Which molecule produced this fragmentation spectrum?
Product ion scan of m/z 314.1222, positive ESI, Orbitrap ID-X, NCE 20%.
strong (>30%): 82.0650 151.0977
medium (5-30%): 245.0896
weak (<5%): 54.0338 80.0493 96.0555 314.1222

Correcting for [M+H]+, the parent compound comes out at 314.1222 - 1.0073 = 313.1149 Da.
Formula: C13H14F3N5O, -0.4 ppm, RDBE 8 (one of 19 candidates at 5 ppm).
Annotated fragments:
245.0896 C11H12F3N2O+, loss of C2H3N3
151.0977 C7H11N4+, loss of C6H4F3NO
82.0650 C5H8N+, loss of C8H7F3N4O
Possible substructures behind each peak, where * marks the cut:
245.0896 *CCN1CC(Oc2ccnc(C(F)(F)F)c2)C1
151.0977 *C1CN(CCn2nccn2)C1
82.0650 *CCN1CC(*)C1
Output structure FC(F)(F)c1cc(OC2CN(CCn3nccn3)C2)ccn1, formula C13H14F3N5O.
